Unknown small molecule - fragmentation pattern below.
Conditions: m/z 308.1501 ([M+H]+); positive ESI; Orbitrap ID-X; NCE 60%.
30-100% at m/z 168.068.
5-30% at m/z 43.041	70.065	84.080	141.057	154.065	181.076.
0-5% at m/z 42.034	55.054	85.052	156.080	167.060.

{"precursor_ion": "C17H18N5O+", "fragments": "84.080 C5H10N+; 70.065 C4H8N+; 43.041 C2H5N+; 42.034 C2H4N+", "diagnostic_ions": "70.065 = pyrrolinium (proline/pyrrolidine immonium)", "formula": "C17H17N5O", "groups": "amide, benzene ring, pyridine, pyrrolidine", "smiles": "c1ccc2ncc(-c3cn(CC(=O)N4CCCC4)nn3)cc2c1"}
